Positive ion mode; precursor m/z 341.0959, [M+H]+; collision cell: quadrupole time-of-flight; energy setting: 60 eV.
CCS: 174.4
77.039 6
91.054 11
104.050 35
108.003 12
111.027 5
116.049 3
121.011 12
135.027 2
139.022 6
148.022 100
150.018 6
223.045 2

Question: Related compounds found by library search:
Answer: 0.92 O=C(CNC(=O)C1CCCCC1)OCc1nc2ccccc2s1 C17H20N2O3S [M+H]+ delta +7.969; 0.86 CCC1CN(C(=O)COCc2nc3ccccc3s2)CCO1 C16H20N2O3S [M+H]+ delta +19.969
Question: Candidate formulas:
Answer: C26H12O (-0.6 ppm), C9H18FN6O3PS (+1.0 ppm), C18H16N2O3S (+1.4 ppm), C15H17ClF4O2 (+9.7 ppm), C15H26Cl2S2 (+9.8 ppm); 96 CHNOPSFCl formulas within 10 ppm
Question: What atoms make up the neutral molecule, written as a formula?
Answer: C18H16N2O3S
Question: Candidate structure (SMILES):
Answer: O=C(Cc1ccccc1)NCC(=O)OCc1nc2ccccc2s1
Question: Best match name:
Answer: (1,3-benzothiazol-2-yl)methyl 2-(2-phenylacetamido)acetate
